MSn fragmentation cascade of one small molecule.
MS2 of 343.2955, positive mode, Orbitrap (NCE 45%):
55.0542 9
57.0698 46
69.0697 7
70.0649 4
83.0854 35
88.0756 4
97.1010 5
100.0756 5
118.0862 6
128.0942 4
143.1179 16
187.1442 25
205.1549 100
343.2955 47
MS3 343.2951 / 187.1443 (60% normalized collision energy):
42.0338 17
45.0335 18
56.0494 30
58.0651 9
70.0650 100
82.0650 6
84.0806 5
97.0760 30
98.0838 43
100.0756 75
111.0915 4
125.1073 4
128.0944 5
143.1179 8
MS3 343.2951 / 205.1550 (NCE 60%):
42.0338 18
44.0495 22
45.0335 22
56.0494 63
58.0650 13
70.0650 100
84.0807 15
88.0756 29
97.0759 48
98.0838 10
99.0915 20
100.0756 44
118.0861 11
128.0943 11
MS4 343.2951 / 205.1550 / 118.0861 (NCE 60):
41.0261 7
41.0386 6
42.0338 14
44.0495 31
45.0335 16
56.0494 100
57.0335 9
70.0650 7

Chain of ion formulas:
C19H39N2O3+, minus C10H20O gives C9H19N2O2+
C19H39N2O3+, minus C10H18 gives C9H21N2O3+, minus C4H9NO gives C5H12NO2+
Identify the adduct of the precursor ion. [M+H]+
Give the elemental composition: C19H38N2O3
SMILES: C1CN(CC(O)COC2CCC(C(C)(C)C)CC2)CCN1CCO
